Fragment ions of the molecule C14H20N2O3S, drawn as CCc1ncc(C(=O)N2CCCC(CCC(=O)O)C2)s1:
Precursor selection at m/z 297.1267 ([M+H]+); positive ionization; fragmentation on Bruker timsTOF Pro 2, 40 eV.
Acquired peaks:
81.0713,2.9 C6H9+
95.0866,10.2 C7H11+
96.0824,12.2 C6H10N+
112.0225,100.0 C5H6NS+
114.0381,3.2 C5H8NS+
123.0815,5.4 C8H11O+
138.0924,9.9 C8H12NO+
140.0173,94.4 C6H6NOS+
140.1081,4.5 C8H14NO+
148.0766,2.8 C9H10NO+
166.0871,2.4 C9H12NO2+
297.1275,3.6 C14H21N2O3S+
